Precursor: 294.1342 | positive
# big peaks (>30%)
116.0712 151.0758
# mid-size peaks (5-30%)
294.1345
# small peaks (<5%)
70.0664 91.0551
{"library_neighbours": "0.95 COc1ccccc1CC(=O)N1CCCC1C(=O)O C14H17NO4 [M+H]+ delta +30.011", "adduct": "[M+H]+", "formula": "C15H19NO5", "fragments": "151.0758 C9H11O2+; 116.0712 C5H10NO2+", "diagnostic_ions": "91.0551 = benzyl/tropylium; 70.0664 = pyrrolinium (proline/pyrrolidine immonium)", "smiles": "COc1cccc(OC)c1CC(=O)N1CCCC1C(=O)O", "name": "(2R)-1-[2-(2,6-dimethoxyphenyl)acetyl]pyrrolidine-2-carboxylic acid", "instrument": "Bruker timsTOF Pro 2", "collision_energy": "20 eV", "ccs": "163.1"}
